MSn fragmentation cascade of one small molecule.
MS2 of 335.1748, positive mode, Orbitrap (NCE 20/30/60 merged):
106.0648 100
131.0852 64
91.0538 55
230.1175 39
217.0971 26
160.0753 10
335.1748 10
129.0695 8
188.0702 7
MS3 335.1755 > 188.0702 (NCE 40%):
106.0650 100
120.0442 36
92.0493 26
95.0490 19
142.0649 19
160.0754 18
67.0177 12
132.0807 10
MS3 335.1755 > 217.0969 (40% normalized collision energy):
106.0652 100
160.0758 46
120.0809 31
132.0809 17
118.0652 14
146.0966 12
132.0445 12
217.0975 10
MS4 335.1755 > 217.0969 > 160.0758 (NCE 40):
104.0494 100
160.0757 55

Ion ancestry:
C21H23N2O2+ -(C10H13N)-> C11H10NO2+
C21H23N2O2+ -(C9H10)-> C12H13N2O2+ -(C2H3NO)-> C10H10NO+
1. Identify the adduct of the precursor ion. [M+H]+
2. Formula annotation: C21H22N2O2
3. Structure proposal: O=C(NCC1CC1c1ccccc1)C1CC(=O)N(c2ccccc2)C1
